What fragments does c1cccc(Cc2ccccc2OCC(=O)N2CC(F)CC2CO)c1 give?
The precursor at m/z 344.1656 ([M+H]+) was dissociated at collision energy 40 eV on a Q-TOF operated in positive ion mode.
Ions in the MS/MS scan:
235.100	24
197.097	39
179.086	41
160.078	37
143.076	54
132.083	171
130.067	92
121.065	41
120.083	26
119.050	34
107.050	25
102.072	208
101.064	22
91.055	999
82.065	45
80.050	21
Ion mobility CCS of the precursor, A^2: 176.3
